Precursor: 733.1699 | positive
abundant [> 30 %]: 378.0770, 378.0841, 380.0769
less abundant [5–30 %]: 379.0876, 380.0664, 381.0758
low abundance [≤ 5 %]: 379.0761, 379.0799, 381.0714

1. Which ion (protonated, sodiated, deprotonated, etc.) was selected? [2M+Na]+
2. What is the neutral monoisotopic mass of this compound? 355.0895
3. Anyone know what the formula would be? C15H22BrN3O2
4. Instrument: Bruker timsTOF Pro 2
5. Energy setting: 20 eV
6. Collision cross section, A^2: 248.8
